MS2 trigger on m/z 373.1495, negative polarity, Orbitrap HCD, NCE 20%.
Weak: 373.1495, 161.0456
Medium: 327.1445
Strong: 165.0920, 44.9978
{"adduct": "[M+HCOO]-", "formula": "C16H24O7", "groups": "alcohol, glycoside, benzene ring", "smiles": "CC(C)c1ccc(CO)cc1OC1OC(CO)C(O)C(O)C1O"}
